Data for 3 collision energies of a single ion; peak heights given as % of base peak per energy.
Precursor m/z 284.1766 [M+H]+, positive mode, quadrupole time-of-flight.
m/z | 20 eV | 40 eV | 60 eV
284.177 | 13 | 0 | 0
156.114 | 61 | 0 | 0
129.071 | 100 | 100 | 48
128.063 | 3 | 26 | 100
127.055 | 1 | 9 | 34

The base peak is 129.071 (C10H9+) when the collision energy is low and 128.063 (C10H8+) when it is high.
Fragments: 156.114 C7H14N3O+; 129.071 C10H9+; 128.063 C10H8+; 127.055 C10H7+
Formula: C17H21N3O
Smiles: CC(C)(C)c1nc(CN2C3CCC2c2ccccc23)no1
